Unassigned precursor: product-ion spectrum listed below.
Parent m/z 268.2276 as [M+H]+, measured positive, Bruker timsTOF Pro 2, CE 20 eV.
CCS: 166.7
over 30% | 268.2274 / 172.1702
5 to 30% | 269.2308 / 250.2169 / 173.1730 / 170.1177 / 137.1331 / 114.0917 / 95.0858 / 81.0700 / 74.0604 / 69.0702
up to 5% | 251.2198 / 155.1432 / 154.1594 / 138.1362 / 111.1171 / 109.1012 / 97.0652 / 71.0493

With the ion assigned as [M+H]+, the free molecule has mass 268.2276 - 1.0073 = 267.2203.
Neutral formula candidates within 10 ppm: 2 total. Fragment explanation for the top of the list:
C16H29NO2 +1.9 ppm, 83%
C9H26FN7O +7.6 ppm, 11%
With C16H29NO2, the peak at m/z 137.1331 becomes C10H17+; with C9H26FN7O it stays unassigned.
Chosen: C16H29NO2. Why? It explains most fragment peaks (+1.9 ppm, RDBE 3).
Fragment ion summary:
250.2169 C16H28NO+, loss of water (H2O)
172.1702 C10H22NO+, loss of C6H8O
170.1177 C9H16NO2+, loss of C7H14
137.1331 C10H17+, loss of C6H13NO2
114.0917 C6H12NO+, loss of C10H18O
95.0858 C7H11+, loss of C9H19NO2
81.0700 C6H9+, loss of C10H21NO2
74.0604 C3H8NO+, loss of C13H22O
69.0702 C5H9+, loss of C11H21NO2
Proposed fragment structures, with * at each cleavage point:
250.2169 *CCC(CC(*)C(CC)CC)NC(=O)C1CCCC1
172.1702 *NC1CCOC(C(CC)CC)C1
114.0917 *NC(=O)C1CCCC1
95.0858 *CC(*)C(CC)CC
Pretty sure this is CCC(CC)C1CC(NC(=O)C2CCCC2)CCO1 - formula checks out as C16H29NO2.
